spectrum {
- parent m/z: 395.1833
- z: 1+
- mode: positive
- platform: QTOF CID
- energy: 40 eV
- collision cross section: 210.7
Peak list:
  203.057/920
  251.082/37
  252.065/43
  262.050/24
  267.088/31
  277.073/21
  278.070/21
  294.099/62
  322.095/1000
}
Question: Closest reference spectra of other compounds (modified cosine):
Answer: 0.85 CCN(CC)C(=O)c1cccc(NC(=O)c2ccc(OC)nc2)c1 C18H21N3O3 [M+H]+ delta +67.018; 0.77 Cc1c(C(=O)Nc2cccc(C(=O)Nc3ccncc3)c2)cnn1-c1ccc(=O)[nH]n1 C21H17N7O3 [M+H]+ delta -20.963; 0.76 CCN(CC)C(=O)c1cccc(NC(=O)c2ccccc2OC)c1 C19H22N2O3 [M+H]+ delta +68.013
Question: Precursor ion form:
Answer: [M+H]+
Question: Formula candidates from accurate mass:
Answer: C14H27ClF4N4O2 (+0.4 ppm), C20H22N6O3 (+1.7 ppm), C16H28ClFN4O4 (-5.8 ppm); 106 CHNOPSFCl formulas within 10 ppm
Question: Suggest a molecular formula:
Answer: C20H22N6O3
Question: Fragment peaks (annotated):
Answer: 322.095 C16H12N5O3+, 294.099 C15H12N5O2+, 203.057 C9H7N4O2+
Question: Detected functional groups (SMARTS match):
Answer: amide, benzene ring, pyrazole
Question: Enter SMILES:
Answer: Cc1c(C(=O)Nc2cccc(C(=O)NC(C)(C)C)c2)cnn1-c1ccc(=O)[nH]n1
